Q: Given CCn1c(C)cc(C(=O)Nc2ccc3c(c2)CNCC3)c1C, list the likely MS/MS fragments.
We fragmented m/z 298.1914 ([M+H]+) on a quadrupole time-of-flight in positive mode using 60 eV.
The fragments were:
m/z	intensité [%]
67.0543	8
77.0384	4
79.0543	14
80.0496	8
81.0575	7
81.0703	5
91.0542	5
93.0581	4
94.0658	38
96.0814	16
107.0735	10
120.0448	5
121.0516	4
122.0607	98
124.1128	4
150.0920	100
CCS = 183.8
